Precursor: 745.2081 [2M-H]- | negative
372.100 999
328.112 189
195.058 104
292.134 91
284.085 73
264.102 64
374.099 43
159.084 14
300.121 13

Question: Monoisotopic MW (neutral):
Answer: 373.1081
Question: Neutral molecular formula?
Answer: C20H20ClNO4
Question: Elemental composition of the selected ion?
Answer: C40H39Cl2N2O8-
Question: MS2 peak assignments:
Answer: 372.100 C20H19ClNO4-; 328.112 C19H19ClNO2-; 292.134 C19H18NO2-; 284.085 C17H15ClNO-; 195.058 C11H12ClO-
Question: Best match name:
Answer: 4-({[4-(2-chlorophenyl)oxan-4-yl]formamido}methyl)benzoic acid
Question: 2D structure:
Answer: O=C(O)c1ccc(CNC(=O)C2(c3ccccc3Cl)CCOCC2)cc1
Question: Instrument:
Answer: Bruker timsTOF Pro 2
Question: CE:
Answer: 60 eV
Question: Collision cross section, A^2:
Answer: 265.1
